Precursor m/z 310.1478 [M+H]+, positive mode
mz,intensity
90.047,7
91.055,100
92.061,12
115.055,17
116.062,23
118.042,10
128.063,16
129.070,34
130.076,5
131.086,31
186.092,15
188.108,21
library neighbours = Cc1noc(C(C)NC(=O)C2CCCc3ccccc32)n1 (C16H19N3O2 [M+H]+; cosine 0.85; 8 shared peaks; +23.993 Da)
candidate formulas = C16H23NO3S (+2.1 ppm), C13H21F2NO5 (+5.6 ppm), C9H20FN7O2S (+7.1 ppm), C8H20ClN9O2 (-7.5 ppm); 25 CHNOPSFCl formulas within 10 ppm
formula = C16H23NO3S
fragments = 131.086 C10H11+, 129.070 C10H9+, 91.055 C7H7+
smiles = CC(C)(C)S(=O)(=O)CC(=O)N1CCCC1c1ccccc1
instrument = Bruker timsTOF Pro 2
collision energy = 60 eV
ccs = 168.7
